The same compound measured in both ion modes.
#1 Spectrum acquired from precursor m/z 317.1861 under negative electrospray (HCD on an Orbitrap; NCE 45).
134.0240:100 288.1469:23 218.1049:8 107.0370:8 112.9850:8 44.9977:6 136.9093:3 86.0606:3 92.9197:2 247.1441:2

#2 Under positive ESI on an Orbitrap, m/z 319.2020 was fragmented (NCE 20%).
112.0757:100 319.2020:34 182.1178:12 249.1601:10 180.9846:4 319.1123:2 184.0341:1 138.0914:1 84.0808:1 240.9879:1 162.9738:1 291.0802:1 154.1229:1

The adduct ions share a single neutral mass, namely 318.1934 from 317.1861 as [M-H]-; 318.1947 from 319.2020 as [M+H]+.
1. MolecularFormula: C18H26N2O3
2. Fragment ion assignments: from the [M-H]- precursor, 288.1469 C16H20N2O3-, 218.1049 C12H14N2O2-, 134.0240 C7H4NO2-, 107.0370 C6H5NO-
3. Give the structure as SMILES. C1CC(C(=O)Nc2ccc(OCC)cc2)CCN1C(=O)CCC
